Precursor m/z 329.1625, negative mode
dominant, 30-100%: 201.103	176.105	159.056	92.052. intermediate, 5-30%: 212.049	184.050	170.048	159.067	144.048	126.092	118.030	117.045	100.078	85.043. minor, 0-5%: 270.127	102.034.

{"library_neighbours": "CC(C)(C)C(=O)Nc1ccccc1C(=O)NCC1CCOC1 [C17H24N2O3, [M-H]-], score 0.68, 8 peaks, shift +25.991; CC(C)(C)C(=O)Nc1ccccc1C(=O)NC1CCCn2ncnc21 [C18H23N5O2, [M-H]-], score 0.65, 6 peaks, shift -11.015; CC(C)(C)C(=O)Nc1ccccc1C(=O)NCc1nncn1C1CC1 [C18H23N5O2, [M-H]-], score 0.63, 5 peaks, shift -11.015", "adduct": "[M-H]-", "candidate_formulas": "C12H25F3N4OS (-1.0 ppm), C11H28Cl2N6O (-1.2 ppm), C17H22N4O3 (+1.8 ppm), C9H26N6O5S (+3.7 ppm), C13H26F3N2O2P (+4.2 ppm); 40 CHNOPSFCl formulas within 10 ppm", "formula": "C17H22N4O3", "smiles": "Cc1noc(C(C)NC(=O)c2ccccc2NC(=O)C(C)(C)C)n1", "instrument": "Bruker timsTOF Pro 2", "collision_energy": "60 eV", "ccs": "181.0"}
